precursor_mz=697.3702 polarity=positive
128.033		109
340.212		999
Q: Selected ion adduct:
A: [2M+H]+
Q: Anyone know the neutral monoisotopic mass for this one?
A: 348.1798
Q: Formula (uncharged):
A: C17H24N4O4
Q: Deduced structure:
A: CCNC(=O)CN(CC)Cc1nc2cc(OC)c(OC)cc2c(=O)[nH]1
Q: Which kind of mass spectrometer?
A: Bruker timsTOF Pro 2
Q: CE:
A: 40 eV
